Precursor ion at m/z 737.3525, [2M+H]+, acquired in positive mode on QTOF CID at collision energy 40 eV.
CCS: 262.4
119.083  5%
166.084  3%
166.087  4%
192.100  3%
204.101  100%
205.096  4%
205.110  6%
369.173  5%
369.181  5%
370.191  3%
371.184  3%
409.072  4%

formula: C21H24N2O4
fragments: 369.181 C21H25N2O4+; 205.096 C11H13N2O2+; 204.101 C12H14NO2+; 166.087 C9H12NO2+
smiles: CCOc1ccccc1C(=O)NC(C)c1ccc2c(c1)OC(CC)C(=O)N2
